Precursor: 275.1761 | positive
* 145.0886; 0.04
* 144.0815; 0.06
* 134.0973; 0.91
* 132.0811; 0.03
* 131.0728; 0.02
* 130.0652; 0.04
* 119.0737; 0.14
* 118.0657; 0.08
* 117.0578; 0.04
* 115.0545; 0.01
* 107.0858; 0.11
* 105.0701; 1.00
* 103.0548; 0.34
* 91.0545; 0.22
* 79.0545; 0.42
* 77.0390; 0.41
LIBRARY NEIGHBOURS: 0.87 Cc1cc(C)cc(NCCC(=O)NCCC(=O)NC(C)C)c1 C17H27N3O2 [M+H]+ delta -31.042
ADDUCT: [M+H]+
NEUTRAL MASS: 274.1681
CANDIDATE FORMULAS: C9H22N8S (0.0 ppm), C16H22N2O2 (+2.5 ppm), C15H27ClO2 (-4.1 ppm), C11H23ClN6 (+5.7 ppm); 9 CHNOPSFCl formulas within 10 ppm
FORMULA: C16H22N2O2
SMILES: Cc1cccc(N2CC(C(=O)NC(C)C)CC2=O)c1C
NAME: 1-(2,3-dimethylphenyl)-5-oxo-N-(propan-2-yl)pyrrolidine-3-carboxamide
INSTRUMENT: Bruker timsTOF Pro 2
COLLISION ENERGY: 60 eV
CCS: 168.7
